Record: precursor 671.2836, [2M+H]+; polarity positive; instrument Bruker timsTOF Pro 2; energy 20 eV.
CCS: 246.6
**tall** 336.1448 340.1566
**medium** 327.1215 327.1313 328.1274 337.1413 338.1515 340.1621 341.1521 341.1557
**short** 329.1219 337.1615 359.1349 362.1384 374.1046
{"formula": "C17H21NO6", "fragments": "336.1448 C17H22NO6+", "rdbe": "8"}
